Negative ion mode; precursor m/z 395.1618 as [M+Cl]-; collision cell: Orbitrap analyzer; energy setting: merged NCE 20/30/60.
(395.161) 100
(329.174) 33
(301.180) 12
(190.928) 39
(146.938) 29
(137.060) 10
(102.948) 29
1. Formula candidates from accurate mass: C15H29N4O4P (-0.7 ppm), C19H30F2O2S (-2.9 ppm), C9H29ClN10OS (-3.1 ppm), C21H28O5 (-3.5 ppm), C17H24F4N4 (-3.6 ppm); 26 CHNOPSFCl formulas within 5 ppm
2. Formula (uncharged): C21H28O5
3. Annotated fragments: 329.174 C20H25O4-; 301.180 C19H25O3-; 137.060 C8H9O2-
4. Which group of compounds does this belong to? Lipids and lipid-like molecules > Steroids and steroid derivatives > Hydroxysteroids
5. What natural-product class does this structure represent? Terpenoids > Steroids > Pregnane steroids
6. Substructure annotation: ketone; alcohol; steroid-type tetracycle
7. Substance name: cortisone
8. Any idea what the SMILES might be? OCC(=O)C1(O)CCC2C3CCC4=CC(=O)CCC4(C)C3C(=O)CC21C
9. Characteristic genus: Homo
